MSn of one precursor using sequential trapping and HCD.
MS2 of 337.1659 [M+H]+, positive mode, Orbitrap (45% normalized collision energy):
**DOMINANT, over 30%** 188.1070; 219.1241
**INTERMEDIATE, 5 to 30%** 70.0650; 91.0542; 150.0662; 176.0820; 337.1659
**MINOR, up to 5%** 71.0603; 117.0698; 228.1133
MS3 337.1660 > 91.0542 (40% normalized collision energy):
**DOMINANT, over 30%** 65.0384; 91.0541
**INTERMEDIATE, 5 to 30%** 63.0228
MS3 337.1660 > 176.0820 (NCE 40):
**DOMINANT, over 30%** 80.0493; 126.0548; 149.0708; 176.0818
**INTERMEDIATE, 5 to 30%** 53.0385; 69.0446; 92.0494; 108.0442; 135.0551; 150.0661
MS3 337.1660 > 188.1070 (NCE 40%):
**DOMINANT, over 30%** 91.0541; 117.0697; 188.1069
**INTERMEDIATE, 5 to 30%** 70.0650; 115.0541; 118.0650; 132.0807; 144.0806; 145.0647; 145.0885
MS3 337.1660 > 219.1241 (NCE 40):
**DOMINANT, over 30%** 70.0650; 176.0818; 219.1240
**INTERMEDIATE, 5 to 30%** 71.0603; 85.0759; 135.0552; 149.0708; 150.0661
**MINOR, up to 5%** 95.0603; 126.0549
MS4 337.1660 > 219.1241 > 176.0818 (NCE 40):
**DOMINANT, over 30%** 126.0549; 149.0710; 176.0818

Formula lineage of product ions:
C19H21N4O2+ -(C12H14N4O2)-> C7H7+
C19H21N4O2+ -(C10H11NO)-> C9H10N3O+
C19H21N4O2+ -(C7H7N3O)-> C12H14NO+
C19H21N4O2+ -(C8H6O)-> C11H15N4O+ -(C2H5N)-> C9H10N3O+
Q: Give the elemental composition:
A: C19H20N4O2
Q: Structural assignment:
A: n1c(N2CCN(C(=O)Cc3ccccc3)CC2)oc2ccc(C)nc12
